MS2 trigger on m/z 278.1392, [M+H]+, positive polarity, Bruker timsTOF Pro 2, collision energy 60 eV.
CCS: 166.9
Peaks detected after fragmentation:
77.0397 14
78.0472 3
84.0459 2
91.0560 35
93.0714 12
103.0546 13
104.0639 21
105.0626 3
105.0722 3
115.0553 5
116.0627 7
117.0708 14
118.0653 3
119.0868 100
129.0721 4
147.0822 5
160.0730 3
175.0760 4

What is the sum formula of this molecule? C15H19NO4. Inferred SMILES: Cc1cc2c(cc1C)OC(C(=O)NCC(C)C(=O)O)C2.
